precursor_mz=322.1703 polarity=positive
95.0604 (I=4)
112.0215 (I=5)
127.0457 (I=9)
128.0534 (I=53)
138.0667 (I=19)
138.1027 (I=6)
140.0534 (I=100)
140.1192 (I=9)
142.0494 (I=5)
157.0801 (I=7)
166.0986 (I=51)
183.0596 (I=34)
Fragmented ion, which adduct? [M+H]+. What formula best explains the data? C15H23N5OS. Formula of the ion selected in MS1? C15H24N5OS+. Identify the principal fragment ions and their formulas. 183.0596 C8H11N2OS+; 166.0986 C8H12N3O+; 157.0801 C7H13N2S+; 140.1192 C7H14N3+; 140.0534 C7H10NS+; 138.0667 C6H8N3O+; 128.0534 C6H10NS+; 127.0457 C6H9NS+. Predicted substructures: urea, pyrazole, thiazole. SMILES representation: C(=O)(NCC(C)c1nc(C)cs1)Nc1c(C)nn(CC)c1C. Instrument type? Bruker timsTOF Pro 2. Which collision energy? 40 eV. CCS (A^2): 178.3.
